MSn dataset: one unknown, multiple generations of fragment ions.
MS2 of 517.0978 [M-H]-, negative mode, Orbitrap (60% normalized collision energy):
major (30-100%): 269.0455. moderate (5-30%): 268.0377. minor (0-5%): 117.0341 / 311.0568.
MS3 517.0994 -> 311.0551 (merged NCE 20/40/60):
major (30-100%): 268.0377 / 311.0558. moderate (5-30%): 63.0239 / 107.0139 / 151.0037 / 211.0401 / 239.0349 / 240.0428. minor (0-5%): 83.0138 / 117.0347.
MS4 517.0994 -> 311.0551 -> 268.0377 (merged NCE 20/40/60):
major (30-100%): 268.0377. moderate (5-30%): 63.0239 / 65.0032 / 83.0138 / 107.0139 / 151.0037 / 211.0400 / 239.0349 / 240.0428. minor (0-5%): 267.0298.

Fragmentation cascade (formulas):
C24H21O13- -(C7H10O7)-> C17H11O6- -(C2H3O)-> C15H8O5-
Which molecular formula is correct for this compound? C24H22O13. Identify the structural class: Flavonoids. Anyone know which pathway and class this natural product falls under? Shikimates and Phenylpropanoids; Flavonoids; Flavones. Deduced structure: O=C(O)CC(=O)OCC1OC(Oc2cc(O)c3c(=O)cc(-c4ccc(O)cc4)oc3c2)C(O)C(O)C1O. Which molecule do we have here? 6''-Malonylcosmosiin.
